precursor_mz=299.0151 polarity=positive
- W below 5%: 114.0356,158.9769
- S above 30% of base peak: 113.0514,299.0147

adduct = [M+H]+
candidate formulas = C14H7ClN4S (-0.6 ppm), C13H9Cl2FN2O (+0.8 ppm), C14H6F4OS (+0.9 ppm); 75 CHNOPSFCl formulas within 10 ppm
formula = C13H9Cl2FN2O
groups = amide, benzene ring, pyridine, aryl fluoride, aryl chloride
smiles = c1cncc(F)c1NC(=O)Cc1cc(Cl)ccc1Cl
instrument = Bruker timsTOF Pro 2
collision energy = 20 eV
ccs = 165.5
